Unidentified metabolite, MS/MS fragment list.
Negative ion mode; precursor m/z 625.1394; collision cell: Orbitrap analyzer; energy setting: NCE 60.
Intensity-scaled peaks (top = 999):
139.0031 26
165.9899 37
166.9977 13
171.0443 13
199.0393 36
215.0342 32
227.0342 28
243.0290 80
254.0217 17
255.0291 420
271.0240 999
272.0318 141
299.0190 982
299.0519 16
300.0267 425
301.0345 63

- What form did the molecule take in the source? [M-H]-
- What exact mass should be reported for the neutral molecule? 626.1483
- Elemental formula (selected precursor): C27H29O17-
- Fragment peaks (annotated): 301.0345 C15H9O7-, 300.0267 C15H8O7-, 299.0190 C15H7O7-, 272.0318 C14H8O6-, 271.0240 C14H7O6-, 255.0291 C14H7O5-
- What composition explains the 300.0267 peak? C15H8O7-
- Which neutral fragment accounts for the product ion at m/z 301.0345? C12H20O10
- Which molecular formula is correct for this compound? C27H30O17
- In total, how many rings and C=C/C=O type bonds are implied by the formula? 13
- Which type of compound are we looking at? Phenylpropanoids and polyketides / Flavonoids
- Predicted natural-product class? Shikimates and Phenylpropanoids > Flavonoids
- Which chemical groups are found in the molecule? phenol; alcohol; glycoside; benzene ring
- Top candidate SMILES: O=c1c(OC2OC(CO)C(O)C(O)C2O)c(-c2ccc(O)cc2)oc2c(OC3OC(CO)C(O)C(O)C3O)c(O)cc(O)c12
- Identify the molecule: Linocinamarin
